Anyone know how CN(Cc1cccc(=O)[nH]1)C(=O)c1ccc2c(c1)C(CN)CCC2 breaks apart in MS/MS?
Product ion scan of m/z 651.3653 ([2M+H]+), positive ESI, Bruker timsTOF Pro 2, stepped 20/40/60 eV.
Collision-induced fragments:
171.0806: 71, 188.1075: 601, 308.1762: 38, 326.1865: 999, 651.3658: 32
